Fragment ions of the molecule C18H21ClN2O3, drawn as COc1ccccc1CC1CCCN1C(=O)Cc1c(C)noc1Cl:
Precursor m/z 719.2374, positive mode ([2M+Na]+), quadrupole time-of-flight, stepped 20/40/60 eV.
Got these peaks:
121.0666 3
218.1204 6
285.1598 8
313.1548 14
371.1129 100
Ion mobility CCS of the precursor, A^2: 240.5
